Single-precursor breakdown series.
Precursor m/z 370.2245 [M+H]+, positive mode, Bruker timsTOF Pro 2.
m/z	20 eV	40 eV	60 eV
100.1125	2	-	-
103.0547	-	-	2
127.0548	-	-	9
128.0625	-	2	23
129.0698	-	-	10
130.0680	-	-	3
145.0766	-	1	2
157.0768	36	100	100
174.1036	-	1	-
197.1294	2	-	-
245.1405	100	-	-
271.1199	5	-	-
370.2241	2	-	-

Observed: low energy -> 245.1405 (C13H17N4O+) base peak; high energy -> 157.0768 (C10H9N2+) base peak.
FRAGMENTS: 245.1405 C13H17N4O+; 157.0768 C10H9N2+
FORMULA: C20H27N5O2
SMILES: O=C(CCNC(=O)NC1CCCCC1)NCc1ccc(-c2ccn[nH]2)cc1
NAME: 3-[(cyclohexylcarbamoyl)amino]-N-{[4-(1H-pyrazol-5-yl)phenyl]methyl}propanamide
